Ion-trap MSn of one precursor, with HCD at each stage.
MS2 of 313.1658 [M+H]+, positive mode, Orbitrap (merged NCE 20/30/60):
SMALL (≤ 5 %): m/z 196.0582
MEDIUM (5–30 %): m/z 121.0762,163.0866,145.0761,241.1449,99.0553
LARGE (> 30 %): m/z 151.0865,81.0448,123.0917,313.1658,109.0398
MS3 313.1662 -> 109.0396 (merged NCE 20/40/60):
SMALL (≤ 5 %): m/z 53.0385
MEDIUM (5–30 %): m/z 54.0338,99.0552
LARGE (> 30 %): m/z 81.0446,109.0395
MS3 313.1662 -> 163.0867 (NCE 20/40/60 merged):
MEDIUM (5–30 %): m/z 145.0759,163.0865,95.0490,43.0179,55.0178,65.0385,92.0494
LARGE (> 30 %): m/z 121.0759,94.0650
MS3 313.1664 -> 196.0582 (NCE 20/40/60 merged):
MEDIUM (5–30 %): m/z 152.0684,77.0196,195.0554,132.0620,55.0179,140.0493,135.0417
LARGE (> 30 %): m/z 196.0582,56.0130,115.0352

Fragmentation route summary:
C17H21N4O2+ -(C12H16N2O)-> C5H5N2O+
C17H21N4O2+ -(C8H10N2O)-> C9H11N2O+
Q: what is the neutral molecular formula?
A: C17H20N4O2
Q: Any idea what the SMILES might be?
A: n1c(CC(=O)N2CCC(=O)Nc3ccccc32)ccn1C(C)C
